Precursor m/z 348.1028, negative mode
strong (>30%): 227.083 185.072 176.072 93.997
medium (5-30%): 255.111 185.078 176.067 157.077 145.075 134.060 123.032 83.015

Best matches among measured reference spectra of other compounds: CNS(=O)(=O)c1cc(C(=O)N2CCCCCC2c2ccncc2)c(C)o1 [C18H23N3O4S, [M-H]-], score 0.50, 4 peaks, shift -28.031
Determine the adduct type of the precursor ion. [M-H]-
Formula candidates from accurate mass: C9H25ClN5O3PS (-1.0 ppm), C16H19N3O4S (+1.3 ppm), C13H20FN3O5S (-2.0 ppm), C10H19ClF3N5O3 (-7.9 ppm), C14H18F3N3O2S (+8.3 ppm); 85 CHNOPSFCl formulas within 10 ppm
Which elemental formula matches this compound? C16H19N3O4S
Precursor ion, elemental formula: C16H18N3O4S-
Give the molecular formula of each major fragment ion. 227.083 C13H11N2O2-, 185.072 C11H9N2O-, 93.997 CH4NO2S-
What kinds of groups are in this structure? amide; sulfonamide; pyridine; pyrrolidine; furan
Suggested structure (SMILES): CNS(=O)(=O)c1cc(C(=O)N2CCCC2c2ccncc2)c(C)o1
Instrument: Bruker timsTOF Pro 2
Which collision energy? 40 eV
CCS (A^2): 185.9
